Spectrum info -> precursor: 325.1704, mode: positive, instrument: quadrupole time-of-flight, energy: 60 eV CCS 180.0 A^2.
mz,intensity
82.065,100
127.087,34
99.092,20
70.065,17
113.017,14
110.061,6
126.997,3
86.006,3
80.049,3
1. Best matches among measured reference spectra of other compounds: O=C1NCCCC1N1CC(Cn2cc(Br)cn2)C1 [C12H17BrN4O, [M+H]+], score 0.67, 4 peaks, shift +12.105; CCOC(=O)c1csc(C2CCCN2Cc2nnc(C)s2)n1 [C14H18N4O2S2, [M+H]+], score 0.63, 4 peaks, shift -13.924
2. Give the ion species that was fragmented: [M+H]+
3. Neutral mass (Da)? 324.1620
4. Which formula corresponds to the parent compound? C15H24N4O2S
5. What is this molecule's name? 1-{[(2-methylbutan-2-yl)carbamoyl]methyl}-N-(1,3-thiazol-2-yl)pyrrolidine-2-carboxamide
6. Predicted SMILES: CCC(C)(C)NC(=O)CN1CCCC1C(=O)Nc1nccs1
